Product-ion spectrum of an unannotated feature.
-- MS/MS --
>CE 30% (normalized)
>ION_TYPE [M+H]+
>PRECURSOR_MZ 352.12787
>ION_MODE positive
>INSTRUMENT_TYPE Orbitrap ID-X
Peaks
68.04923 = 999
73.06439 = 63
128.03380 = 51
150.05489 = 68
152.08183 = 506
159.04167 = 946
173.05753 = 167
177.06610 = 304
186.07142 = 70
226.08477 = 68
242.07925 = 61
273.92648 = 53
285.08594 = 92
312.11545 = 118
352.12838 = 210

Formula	C17H16F3N3O2
Groups	amide, secondary amine, benzene ring, pyrrolidine, trifluoromethyl
Smiles	O=C(NCc1cccc(C(F)(F)F)c1)c1ncoc1C1C2CNC1C2
